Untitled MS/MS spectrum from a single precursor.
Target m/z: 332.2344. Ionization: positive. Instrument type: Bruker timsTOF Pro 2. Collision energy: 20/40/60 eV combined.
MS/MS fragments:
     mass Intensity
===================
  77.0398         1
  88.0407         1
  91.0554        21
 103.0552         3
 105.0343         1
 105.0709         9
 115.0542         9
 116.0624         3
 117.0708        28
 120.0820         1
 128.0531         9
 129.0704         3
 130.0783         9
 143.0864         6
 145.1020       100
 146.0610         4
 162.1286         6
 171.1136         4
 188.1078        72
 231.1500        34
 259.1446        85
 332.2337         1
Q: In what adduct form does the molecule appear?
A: [M+H]+
Q: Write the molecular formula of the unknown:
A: C19H29N3O2
Q: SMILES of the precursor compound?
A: CCC(C)NC(=O)C(C)NC(=O)N1CC(c2ccccc2)CC1C
Q: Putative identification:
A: N-(butan-2-yl)-2-[(2-methyl-4-phenylpyrrolidine-1-carbonyl)amino]propanamide
